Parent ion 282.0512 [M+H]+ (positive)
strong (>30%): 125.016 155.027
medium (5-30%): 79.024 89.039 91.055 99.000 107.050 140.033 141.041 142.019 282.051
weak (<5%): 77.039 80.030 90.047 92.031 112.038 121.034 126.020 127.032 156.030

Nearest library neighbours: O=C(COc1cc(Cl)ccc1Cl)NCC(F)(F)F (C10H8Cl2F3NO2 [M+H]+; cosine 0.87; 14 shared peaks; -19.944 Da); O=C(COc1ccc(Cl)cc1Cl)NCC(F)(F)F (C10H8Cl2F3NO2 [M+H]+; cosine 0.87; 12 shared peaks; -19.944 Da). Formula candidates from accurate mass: C8H12ClF4NO3 (-0.9 ppm), C12H9F2N3OS (+1.7 ppm), C11H11ClF3NO2 (+3.1 ppm), C9H16ClN3OS2 (+5.7 ppm), C14H10ClF2NO (+7.2 ppm); 39 CHNOPSFCl formulas within 10 ppm. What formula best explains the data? C11H11ClF3NO2. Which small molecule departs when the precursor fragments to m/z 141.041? C7H6ClO. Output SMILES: Cc1cccc(Cl)c1OCC(=O)NCC(F)(F)F. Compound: 2-(2-chloro-6-methylphenoxy)-N-(2,2,2-trifluoroethyl)acetamide. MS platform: Bruker timsTOF Pro 2. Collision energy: stepped 20/40/60 eV. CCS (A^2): 156.6.
